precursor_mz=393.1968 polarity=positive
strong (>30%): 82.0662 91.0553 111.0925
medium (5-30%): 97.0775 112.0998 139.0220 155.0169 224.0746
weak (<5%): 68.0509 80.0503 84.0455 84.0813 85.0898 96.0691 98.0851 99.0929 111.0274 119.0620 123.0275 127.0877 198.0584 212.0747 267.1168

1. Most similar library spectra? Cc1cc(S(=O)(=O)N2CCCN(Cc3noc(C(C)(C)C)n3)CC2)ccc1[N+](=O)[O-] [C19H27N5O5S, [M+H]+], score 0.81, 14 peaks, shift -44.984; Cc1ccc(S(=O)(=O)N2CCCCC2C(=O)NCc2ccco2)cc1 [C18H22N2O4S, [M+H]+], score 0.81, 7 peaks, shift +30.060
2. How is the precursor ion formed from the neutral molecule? [M+H]+
3. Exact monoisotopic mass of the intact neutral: 392.1882
4. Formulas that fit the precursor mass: C27H24N2O (+1.7 ppm), C19H28N4O3S (+3.3 ppm), C18H30ClFN2O4 (+4.4 ppm), C12H22F6N8 (+6.0 ppm), C16H26F2N4O5 (+6.1 ppm); 85 CHNOPSFCl formulas within 10 ppm
5. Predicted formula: C19H28N4O3S
6. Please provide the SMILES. c1(S(=O)(=O)N2CCCN(Cc3noc(C(C)(C)C)n3)CC2)ccc(C)cc1
7. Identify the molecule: 1-[(5-tert-butyl-1,2,4-oxadiazol-3-yl)methyl]-4-(4-methylbenzenesulfonyl)-1,4-diazepane
8. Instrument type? Bruker timsTOF Pro 2
9. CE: 60 eV
10. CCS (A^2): 197.5
